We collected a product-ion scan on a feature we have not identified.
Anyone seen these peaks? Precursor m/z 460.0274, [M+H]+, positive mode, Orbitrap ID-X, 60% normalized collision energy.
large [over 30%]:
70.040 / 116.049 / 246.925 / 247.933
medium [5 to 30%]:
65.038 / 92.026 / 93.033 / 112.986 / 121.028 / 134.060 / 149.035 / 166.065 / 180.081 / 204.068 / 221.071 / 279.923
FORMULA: C18H14IN5O2
SMILES: COc1cc(C=Nn2cnnc2)cc(I)c1OCc1ccccc1C#N
NAME: 2-({2-iodo-6-methoxy-4-[(E)-(4H-1,2,4-triazol-4-ylimino)methyl]phenoxy}methyl)benzonitrile
